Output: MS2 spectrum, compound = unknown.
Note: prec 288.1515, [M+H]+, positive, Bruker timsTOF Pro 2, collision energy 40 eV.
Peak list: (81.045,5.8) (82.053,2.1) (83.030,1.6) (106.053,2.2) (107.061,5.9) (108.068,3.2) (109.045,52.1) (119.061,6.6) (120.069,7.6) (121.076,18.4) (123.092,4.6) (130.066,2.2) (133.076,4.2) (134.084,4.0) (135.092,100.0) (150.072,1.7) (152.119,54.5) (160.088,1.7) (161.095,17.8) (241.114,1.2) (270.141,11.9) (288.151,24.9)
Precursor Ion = C16H19FN3O+
Fragments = 270.141 C16H17FN3+; 152.119 C8H14N3+; 135.092 C8H11N2+; 121.076 C7H9N2+; 109.045 C7H6F+
Neutral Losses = H2O (water) to 270.141
Diagnostic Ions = 109.045 = fluorobenzyl
Formula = C16H18FN3O
Smiles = O=C(Cc1ccccc1F)NCC1CCn2ccnc2C1
Name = 2-(2-fluorophenyl)-N-({5H,6H,7H,8H-imidazo[1,2-a]pyridin-7-yl}methyl)acetamide
